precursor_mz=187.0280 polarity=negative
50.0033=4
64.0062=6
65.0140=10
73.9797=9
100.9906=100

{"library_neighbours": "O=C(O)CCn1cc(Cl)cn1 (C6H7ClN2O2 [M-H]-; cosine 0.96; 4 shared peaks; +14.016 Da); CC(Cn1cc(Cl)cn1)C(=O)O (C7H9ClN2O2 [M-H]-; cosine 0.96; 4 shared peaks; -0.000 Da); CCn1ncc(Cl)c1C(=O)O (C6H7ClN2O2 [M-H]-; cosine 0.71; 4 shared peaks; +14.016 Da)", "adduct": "[M-H]-", "candidate_formulas": "C7H9ClN2O2 (+0.1 ppm), C6H9N2O3P (+1.1 ppm), C5H5FN4O3 (+3.8 ppm)", "formula": "C7H9ClN2O2", "fragments": "100.9906 C3H2ClN2-, 65.0140 C3HN2-, 64.0062 C3N2-, 50.0033 C3N-", "groups": "carboxylic acid, pyrazole, aryl chloride", "smiles": "C(C)C(C(=O)O)n1cc(Cl)cn1", "name": "2-(4-chloro-1H-pyrazol-1-yl)butanoic acid", "instrument": "Orbitrap ID-X", "collision_energy": "NCE 60"}
